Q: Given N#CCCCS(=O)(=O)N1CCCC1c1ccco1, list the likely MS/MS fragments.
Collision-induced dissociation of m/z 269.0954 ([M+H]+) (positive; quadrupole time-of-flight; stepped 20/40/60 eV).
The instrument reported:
mzs: [70.0649, 77.0388, 79.0538, 81.0331, 91.0543, 93.0703, 95.0485, 103.0546, 109.0668, 121.0656, 161.0385, 201.0676]
intensities: [3, 43, 8, 5, 27, 26, 4, 37, 5, 100, 4, 10]
assignment: ["C4H8N+", "C6H5+", "C6H7+", "C5H5O+", "C7H7+", "C7H9+", "C6H7O+", "C8H7+", null, "C8H9O+", "C5H9N2O2S+", "C8H13N2O2S+"]
